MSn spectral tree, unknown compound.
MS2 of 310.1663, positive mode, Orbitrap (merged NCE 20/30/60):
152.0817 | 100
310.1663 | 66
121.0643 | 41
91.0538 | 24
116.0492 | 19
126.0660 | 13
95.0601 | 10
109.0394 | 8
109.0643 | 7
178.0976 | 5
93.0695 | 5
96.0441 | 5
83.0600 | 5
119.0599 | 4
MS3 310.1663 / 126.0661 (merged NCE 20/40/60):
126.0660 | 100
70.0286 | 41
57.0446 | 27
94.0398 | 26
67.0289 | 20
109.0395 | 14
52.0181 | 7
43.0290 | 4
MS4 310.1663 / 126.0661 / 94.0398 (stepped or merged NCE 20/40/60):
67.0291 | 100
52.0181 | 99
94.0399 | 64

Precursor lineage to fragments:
C17H20N5O+, minus C12H12N2 gives C5H8N3O+, minus CH4O gives C4H4N3+
{"adduct": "[M+H]+", "formula": "C17H19N5O", "name": "4-{[4-(4-methoxypyrimidin-2-yl)piperazin-1-yl]methyl}benzonitrile", "smiles": "C(#N)c1ccc(CN2CCN(c3nccc(OC)n3)CC2)cc1"}
